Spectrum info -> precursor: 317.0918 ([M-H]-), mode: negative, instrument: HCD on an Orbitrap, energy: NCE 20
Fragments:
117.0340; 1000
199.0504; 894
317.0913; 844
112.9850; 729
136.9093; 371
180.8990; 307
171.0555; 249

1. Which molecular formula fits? C19H14N2O3
2. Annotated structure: O=C(NCc1cncc(-c2ccoc2)c1)c1cc2ccccc2o1
